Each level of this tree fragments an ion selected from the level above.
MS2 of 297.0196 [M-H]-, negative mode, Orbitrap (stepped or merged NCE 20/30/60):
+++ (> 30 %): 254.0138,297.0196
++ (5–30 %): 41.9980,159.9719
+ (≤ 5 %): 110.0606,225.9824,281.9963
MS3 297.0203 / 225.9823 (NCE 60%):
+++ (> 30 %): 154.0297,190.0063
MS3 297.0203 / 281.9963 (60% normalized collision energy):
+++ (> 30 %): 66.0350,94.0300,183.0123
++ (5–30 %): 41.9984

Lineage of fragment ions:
C13H11Cl2N2O2-, minus C3H5NO gives C10H6Cl2NO-
C13H11Cl2N2O2-, minus CH3 gives C12H8Cl2N2O2-
- Suggest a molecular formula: C13H12Cl2N2O2
- Suggested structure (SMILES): CC1(C2CC2)NC(=O)N(c2cc(Cl)cc(Cl)c2)C1=O
